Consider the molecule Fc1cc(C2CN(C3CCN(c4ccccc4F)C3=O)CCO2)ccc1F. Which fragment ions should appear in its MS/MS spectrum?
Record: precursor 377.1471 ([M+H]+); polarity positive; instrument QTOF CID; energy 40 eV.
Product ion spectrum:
Major: 124.056 [C7H7FN+]; 191.099
Moderate: 221.109 [C12H14FN2O+]; 70.065 [C4H8N+]; 98.060 [C5H8NO+]; 138.072 [C8H9FN+]; 150.072 [C9H9FN+]; 168.062 [C9H8F2N+]; 178.067 [C10H9FNO+]; 226.104 [C12H14F2NO+]
Minor: 122.040 [C7H5FN+]; 141.051 [C8H7F2+]; 199.081; 182.078 [C10H10F2N+]; 193.115
Ion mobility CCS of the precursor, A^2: 190.0
